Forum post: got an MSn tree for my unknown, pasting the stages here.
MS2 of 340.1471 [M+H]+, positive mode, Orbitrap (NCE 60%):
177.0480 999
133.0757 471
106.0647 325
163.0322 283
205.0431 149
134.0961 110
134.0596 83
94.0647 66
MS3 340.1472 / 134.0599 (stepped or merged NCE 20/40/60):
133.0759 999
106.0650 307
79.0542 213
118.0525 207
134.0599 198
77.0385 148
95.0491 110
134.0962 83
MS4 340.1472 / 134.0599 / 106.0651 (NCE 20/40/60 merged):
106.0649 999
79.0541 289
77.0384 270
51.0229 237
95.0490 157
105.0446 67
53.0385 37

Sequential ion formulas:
C19H22N3OS+, minus C11H14N2S gives C8H8NO+, minus CO gives C7H8N+
FORMULA: C19H21N3OS
SMILES: Cc1cccc2[nH]c(SCC(=O)N(c3ccccc3)C(C)C)nc12
